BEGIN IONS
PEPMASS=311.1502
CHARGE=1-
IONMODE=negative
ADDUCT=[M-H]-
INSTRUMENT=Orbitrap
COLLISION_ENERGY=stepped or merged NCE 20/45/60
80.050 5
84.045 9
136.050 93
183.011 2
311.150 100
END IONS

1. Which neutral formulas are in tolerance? C13H25FO7 (-3.1 ppm), C17H20N4O2 (-3.7 ppm), C8H22FN8O2P (-4.0 ppm), C13H16N10 (+4.9 ppm); 18 CHNOPSFCl formulas within 5 ppm
2. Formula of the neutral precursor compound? C17H20N4O2
3. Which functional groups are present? amide; lactam; benzene ring; pyrazole
4. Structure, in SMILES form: Cc1[nH]nc(NC(=O)c2ccc(CN3CCCC3=O)cc2)c1C
